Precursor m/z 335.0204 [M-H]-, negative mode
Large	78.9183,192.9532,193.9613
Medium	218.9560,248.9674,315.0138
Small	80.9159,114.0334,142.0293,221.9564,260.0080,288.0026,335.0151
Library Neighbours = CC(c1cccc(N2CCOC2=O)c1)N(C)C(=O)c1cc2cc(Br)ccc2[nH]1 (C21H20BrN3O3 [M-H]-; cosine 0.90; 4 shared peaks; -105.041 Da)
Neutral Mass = 336.0274
Formula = C15H14BrFN2O
Precursor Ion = C15H13BrFN2O-
Neutral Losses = FH (hydrogen fluoride) to 315.0138
Rdbe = 9
Smiles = C1CC1C1(F)CN(C(=O)c2cc3ccc(Br)cc3[nH]2)C1
Instrument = Bruker timsTOF Pro 2
Collision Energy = 40 eV
Ccs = 170.8
